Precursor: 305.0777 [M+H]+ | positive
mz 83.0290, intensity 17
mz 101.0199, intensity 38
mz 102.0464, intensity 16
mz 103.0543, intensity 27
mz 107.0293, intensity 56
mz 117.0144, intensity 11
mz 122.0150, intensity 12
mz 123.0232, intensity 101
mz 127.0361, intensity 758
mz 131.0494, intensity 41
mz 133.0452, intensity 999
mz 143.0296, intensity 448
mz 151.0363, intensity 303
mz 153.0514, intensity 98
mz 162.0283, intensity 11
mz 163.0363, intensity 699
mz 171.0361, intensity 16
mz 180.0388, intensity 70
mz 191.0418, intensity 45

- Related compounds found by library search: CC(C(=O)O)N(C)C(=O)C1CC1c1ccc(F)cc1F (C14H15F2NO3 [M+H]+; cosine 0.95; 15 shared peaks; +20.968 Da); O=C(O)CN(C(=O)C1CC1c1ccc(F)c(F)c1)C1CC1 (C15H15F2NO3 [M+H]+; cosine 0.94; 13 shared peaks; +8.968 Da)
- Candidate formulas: C10H9ClN10 (+1.3 ppm), C12H14F2N2O3S (+3.6 ppm), C20H13FS (-5.8 ppm), C9H12F4N2O5 (+7.2 ppm), C10H22FO3PS2 (-9.1 ppm); 67 CHNOPSFCl formulas within 10 ppm
- What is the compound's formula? C12H14F2N2O3S
- Fragment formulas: 163.0363 C10H5F2+, 151.0363 C9H5F2+, 143.0296 C10H4F+, 133.0452 C9H6F+, 127.0361 C7H5F2+
- Anyone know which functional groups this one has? amide, sulfonamide, benzene ring, aryl fluoride
- Structure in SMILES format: NS(=O)(=O)CCNC(=O)C1CC1c1cccc(F)c1F
- What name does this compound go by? 2-(2,3-difluorophenyl)-N-(2-sulfamoylethyl)cyclopropane-1-carboxamide
- Instrument: Bruker timsTOF Pro 2
- Energy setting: 60 eV
- CCS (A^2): 166.0
